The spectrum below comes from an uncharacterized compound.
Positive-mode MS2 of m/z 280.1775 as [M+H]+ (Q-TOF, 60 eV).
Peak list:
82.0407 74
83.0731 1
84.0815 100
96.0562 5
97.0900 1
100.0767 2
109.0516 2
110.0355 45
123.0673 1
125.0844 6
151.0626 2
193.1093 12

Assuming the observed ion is [M+H]+, M is 280.1775 - 1.0073 = 279.1702 Da.
Within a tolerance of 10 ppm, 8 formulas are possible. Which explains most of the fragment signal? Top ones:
C10H22FN5O3 -1.6 ppm, 100%
C13H21N5O2 +2.5 ppm, 100%
C11H26N3O3P -3.4 ppm, 51%
C8H22ClN9 +5.6 ppm, 64%
Parsimony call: C13H21N5O2 (+2.5 ppm, RDBE 6) beats C10H22FN5O3, which covers the fragments equally but needs more heteroatom kinds.
Main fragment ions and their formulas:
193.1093 C9H13N4O+, loss of morpholine (C4H9NO)
110.0355 C4H4N3O+, loss of C9H18N2O
84.0815 C5H10N+, loss of C8H12N4O2
82.0407 C3H4N3+, loss of C10H18N2O2
The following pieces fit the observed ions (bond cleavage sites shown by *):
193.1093 *CC1CCCN1C(=O)Cc1nc[nH]n1
110.0355 *C(=O)Cc1nc[nH]n1
84.0815 *CC1CCCN1*
82.0407 *Cc1nc[nH]n1
Compound: O=C(Cc1nc[nH]n1)N1CCCC1CN1CCOCC1; Formula: C13H21N5O2
